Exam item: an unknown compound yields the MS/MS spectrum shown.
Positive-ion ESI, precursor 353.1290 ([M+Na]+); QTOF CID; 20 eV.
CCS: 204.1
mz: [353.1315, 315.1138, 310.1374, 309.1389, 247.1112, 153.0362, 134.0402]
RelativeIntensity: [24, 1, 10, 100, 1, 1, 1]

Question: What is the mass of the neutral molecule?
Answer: 330.1380
Question: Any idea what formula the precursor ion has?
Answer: C18H19FN2NaO3+
Question: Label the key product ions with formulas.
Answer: 310.1374 C18H18N2O3+, 309.1389 C17H19FN2NaO+
Question: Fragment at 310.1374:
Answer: C18H18N2O3+
Question: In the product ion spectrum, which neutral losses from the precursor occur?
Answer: CO2 (carbon dioxide) to 309.1389
Question: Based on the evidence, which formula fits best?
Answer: C18H19FN2O3
Question: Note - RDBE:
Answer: 10
Question: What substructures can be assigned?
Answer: carboxylic acid, benzene ring, pyrimidine, aryl fluoride
Question: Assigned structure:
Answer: CCOc1ccc(C=Cc2ncc(C(=O)O)c(C(C)C)n2)cc1F
